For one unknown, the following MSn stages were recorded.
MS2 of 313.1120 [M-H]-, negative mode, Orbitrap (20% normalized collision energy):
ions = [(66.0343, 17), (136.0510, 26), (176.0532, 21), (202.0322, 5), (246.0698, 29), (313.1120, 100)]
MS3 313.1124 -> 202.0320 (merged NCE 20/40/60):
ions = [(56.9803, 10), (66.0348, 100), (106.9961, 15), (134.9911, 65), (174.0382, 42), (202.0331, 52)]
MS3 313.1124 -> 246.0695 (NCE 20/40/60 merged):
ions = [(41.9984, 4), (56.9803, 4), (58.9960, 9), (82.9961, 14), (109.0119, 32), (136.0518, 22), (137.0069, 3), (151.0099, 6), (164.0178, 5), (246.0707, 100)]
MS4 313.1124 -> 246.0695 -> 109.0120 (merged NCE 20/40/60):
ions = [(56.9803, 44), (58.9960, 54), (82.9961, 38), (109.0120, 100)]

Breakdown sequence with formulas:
C16H17N4OS- -(C4H5N)-> C12H12N3OS- -(C6H7N3O)-> C6H5S-
formula	C16H18N4OS
name	EiM08-39301
smiles	Cc1n[nH]c(C)c1NC(=O)CC(c1ccsc1)n1cccc1
